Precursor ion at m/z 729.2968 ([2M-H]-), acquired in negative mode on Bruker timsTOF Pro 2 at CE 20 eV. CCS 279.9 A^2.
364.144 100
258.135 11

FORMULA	C16H23N5O3S
